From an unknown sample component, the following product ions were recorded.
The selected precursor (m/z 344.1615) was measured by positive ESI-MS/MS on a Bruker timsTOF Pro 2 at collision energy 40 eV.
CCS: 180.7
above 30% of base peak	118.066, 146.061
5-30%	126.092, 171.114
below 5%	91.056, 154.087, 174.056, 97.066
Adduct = [M+H]+
Neutral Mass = 343.1532
Precursor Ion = C18H22N3O4+
Fragments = 146.061 C9H8NO+, 126.092 C7H12NO+, 118.066 C8H8N+
Diagnostic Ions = 91.056 = benzyl/tropylium
Formula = C18H21N3O4
Rdbe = 10
Groups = amide, lactam, benzene ring, pyrrolidine
Smiles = NC(=O)C12CCOCC1CN(C(=O)CN1C(=O)Cc3ccccc31)C2
Name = (3aR,7aR)-2-[2-(2-oxo-2,3-dihydro-1H-indol-1-yl)acetyl]-octahydropyrano[3,4-c]pyrrole-7a-carboxamide
